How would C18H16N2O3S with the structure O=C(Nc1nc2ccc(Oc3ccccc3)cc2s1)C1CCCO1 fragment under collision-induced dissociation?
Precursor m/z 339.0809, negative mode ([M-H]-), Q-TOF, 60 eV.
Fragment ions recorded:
135.986 81
162.997 100 C7H3N2OS-
190.992 51 C8H3N2O2S-
240.035 5 C13H8N2OS-
241.043 10 C13H9N2OS-
Collision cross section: 188.6
